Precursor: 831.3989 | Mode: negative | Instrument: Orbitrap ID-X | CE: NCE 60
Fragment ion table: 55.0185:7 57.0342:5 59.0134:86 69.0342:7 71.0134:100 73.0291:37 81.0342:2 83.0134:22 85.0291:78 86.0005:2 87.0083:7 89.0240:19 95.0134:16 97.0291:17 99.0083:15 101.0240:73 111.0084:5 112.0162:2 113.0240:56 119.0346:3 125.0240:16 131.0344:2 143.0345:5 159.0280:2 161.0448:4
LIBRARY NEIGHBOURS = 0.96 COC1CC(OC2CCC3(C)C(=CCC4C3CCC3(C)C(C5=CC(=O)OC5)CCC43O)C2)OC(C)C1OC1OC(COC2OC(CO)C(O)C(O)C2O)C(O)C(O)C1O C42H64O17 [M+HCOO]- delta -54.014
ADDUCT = [M+HCOO]-
FORMULA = C39H62O16
DIAGNOSTIC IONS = 113.0240 = hexuronic-acid or hexose ring fragment, 59.0134 = acetate or sugar cross-ring ion
SMILES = C1(O)C(O)C(CO)OC(OC2C(OC3CCC4(C)C(CCC5C6CC=C(C(C)=O)C6(C)CCC54)C3)OC(CO)C(OC3OC(C)C(O)C(O)C3O)C2O)C1O
